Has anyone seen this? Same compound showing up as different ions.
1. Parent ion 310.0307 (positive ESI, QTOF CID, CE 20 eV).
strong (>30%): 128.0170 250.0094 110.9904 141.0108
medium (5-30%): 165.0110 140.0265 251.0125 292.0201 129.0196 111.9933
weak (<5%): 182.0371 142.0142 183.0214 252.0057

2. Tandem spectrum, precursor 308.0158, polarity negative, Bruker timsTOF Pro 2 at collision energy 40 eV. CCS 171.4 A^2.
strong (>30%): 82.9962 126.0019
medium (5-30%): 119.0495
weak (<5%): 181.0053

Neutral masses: 309.0234 from 310.0307 as [M+H]+; 309.0231 from 308.0158 as [M-H]-.
Elemental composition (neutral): C14H12ClNO3S. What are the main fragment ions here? from the [M-H]- precursor, 126.0019 C5H4NOS-; 119.0495 C8H7O-; 82.9962 C4H3S-. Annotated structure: O=C(O)CC(NC(=O)c1cccs1)c1ccccc1Cl.
